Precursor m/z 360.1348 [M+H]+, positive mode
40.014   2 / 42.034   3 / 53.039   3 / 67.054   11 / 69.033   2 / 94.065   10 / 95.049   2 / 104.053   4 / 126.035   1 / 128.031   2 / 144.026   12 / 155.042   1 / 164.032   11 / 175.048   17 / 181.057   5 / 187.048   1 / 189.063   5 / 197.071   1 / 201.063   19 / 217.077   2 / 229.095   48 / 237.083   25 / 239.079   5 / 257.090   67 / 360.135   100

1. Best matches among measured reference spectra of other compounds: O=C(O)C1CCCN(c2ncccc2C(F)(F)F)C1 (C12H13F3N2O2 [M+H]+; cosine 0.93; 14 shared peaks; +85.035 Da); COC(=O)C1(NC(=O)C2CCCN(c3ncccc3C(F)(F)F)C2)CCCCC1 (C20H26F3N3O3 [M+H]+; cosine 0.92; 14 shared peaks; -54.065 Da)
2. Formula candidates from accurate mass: C16H20F3N3OS (-1.1 ppm), C12H19FN7O3P (+1.2 ppm), C10H19F6N3O4 (-1.3 ppm), C12H27FN3O2PS2 (+2.5 ppm), C19H22NO4P (-3.1 ppm); 43 CHNOPSFCl formulas within 5 ppm
3. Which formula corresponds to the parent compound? C16H20F3N3OS
4. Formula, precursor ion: C16H21F3N3OS+
5. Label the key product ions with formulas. 257.090 C12H12F3N2O+, 237.083 C12H11F2N2O+, 229.095 C11H12F3N2+, 201.063 C9H8F3N2+, 189.063 C8H8F3N2+, 175.048 C7H6F3N2+, 94.065 C6H8N+, 67.054 C5H7+
6. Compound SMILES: n1cccc(C(F)(F)F)c1N1CCCC(C(=O)N2CCSCC2)C1
7. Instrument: Orbitrap ID-X
8. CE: stepped or merged NCE 20/30/45/60
